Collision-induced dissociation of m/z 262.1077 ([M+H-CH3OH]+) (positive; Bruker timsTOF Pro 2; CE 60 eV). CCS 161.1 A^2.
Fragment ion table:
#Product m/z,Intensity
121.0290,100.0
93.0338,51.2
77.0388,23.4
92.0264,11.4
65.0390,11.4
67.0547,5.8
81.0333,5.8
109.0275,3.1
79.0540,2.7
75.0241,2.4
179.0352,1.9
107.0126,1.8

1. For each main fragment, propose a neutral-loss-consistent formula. 121.0290 C7H5O2+, 93.0338 C6H5O+, 92.0264 C6H4O+, 77.0388 C6H5+, 65.0390 C5H5+
2. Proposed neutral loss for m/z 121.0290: C7H11NO2
3. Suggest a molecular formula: C15H19NO5
4. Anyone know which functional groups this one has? carboxylic acid; amide; methoxy; benzene ring
5. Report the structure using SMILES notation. COC1CCCC1NC(=O)c1ccc(OCC(=O)O)cc1
6. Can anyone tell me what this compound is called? rac-2-(4-{[(1R,2R)-2-methoxycyclopentyl]carbamoyl}phenoxy)acetic acid
